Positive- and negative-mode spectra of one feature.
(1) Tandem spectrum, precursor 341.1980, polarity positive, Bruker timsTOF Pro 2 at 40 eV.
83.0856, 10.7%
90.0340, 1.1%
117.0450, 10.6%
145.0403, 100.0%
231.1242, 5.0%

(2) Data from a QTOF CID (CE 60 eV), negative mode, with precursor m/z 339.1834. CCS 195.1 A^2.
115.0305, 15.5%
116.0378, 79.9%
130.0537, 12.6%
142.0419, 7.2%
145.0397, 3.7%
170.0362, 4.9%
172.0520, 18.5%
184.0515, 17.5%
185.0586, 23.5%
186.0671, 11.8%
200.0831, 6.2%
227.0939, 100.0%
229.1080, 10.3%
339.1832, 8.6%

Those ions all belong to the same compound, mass 340.1907 from 341.1980 as [M+H]+, 340.1907 from 339.1834 as [M-H]-.
1. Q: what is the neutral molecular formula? C19H24N4O2
2. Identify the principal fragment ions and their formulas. from the [M+H]+ precursor, 231.1242 C12H15N4O+; 145.0403 C8H5N2O+; 117.0450 C7H5N2+; 83.0856 C6H11+
3. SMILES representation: O=C(c1ccc2[nH]cnc2c1)N1CCN(C(=O)C2CCCCC2)CC1
